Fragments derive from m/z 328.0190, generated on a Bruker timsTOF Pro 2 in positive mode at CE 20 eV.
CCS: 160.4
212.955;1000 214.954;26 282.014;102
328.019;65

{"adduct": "[M+H]+", "formula": "C13H14BrNO4", "fragments": "282.014 C12H13BrNO2+, 212.955 C8H6BrO2+", "groups": "carboxylic acid; amide; methoxy; benzene ring; pyrrolidine; aryl bromide", "name": "(2R)-1-(2-bromo-5-methoxybenzoyl)pyrrolidine-2-carboxylic acid", "smiles": "COc1ccc(Br)c(C(=O)N2CCCC2C(=O)O)c1"}
